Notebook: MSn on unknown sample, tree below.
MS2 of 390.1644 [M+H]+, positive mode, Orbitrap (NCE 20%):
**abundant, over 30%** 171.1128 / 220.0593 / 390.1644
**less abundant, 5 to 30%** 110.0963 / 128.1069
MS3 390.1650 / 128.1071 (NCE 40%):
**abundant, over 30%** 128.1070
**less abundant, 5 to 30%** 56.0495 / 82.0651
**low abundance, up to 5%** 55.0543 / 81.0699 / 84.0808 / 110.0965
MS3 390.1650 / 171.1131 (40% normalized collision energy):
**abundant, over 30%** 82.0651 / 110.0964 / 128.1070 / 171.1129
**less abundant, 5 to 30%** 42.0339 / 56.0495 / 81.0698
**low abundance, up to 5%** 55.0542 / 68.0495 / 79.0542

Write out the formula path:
C20H25FN3O2S+, minus C13H11FN2OS gives C7H14NO+
C20H25FN3O2S+, minus C12H10FNS gives C8H15N2O2+
Question: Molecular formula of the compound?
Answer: C20H24FN3O2S
Question: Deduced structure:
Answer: CC(C)(NC(=O)OC1CN2CCC1CC2)c1csc(-c2ccc(F)cc2)n1
Question: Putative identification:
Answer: Ibiglustat
